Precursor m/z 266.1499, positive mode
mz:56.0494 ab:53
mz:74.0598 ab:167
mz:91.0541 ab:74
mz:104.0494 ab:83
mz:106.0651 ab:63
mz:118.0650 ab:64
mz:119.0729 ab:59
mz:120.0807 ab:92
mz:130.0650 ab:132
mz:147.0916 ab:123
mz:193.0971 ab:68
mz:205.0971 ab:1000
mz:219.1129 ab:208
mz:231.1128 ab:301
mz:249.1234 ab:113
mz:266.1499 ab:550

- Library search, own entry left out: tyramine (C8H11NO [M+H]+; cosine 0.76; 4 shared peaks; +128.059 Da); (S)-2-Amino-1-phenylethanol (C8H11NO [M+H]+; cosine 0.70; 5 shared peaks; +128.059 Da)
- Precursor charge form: [M+H]+
- Candidate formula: C13H19N3O3
- Key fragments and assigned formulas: 249.1234 C13H17N2O3+, 231.1128 C13H15N2O2+, 219.1129 C12H15N2O2+, 205.0971 C11H13N2O2+, 147.0916 C9H11N2+, 130.0650 C9H8N+, 120.0807 C8H10N+, 74.0598 C3H8NO+
- Which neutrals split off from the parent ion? H3N (ammonia) to 249.1234
- Structure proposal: NCC(O)CNc1ccc(N2CCOCC2=O)cc1
- Instrument: Orbitrap ID-X, MSn scans merged into one pseudo-MS2
- Energy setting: merged NCE 20/30/40/60
